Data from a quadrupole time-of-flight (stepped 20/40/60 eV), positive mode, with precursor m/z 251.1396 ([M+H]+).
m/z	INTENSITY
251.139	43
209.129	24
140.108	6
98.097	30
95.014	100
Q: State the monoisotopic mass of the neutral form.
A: 250.1317
Q: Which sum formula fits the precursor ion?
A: C13H19N2O3+
Q: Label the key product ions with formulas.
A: 209.129 C11H17N2O2+; 98.097 C6H12N+; 95.014 C5H3O2+
Q: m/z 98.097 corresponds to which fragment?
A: C6H12N+
Q: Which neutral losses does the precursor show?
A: C2H2O (ketene) to 209.129
Q: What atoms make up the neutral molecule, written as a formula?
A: C13H18N2O3
Q: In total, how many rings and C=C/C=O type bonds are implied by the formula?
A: 6
Q: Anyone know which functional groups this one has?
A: amide, piperidine, furan
Q: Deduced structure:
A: CC(=O)N1CCC(CNC(=O)c2ccoc2)CC1
